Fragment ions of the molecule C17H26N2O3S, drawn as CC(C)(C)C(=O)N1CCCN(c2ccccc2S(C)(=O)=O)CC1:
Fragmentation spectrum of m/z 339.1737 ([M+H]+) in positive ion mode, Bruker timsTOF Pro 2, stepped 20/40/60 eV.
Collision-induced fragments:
m/z 339.174 (999) (C17H27N2O3S+), 255.117 (442) (C12H19N2O2S+), 198.059 (140) (C9H12NO2S+), 142.123 (78) (C8H16NO+), 260.189 (61) (C16H24N2O+), 253.101 (51) (C12H17N2O2S+), 184.043 (50) (C8H10NO2S+), 148.101 (32) (C9H12N2+), 210.060 (25) (C10H12NO2S+), 159.105 (22) (C11H13N+), 104.050 (22) (C7H6N+), 227.087 (20) (C10H15N2O2S+)
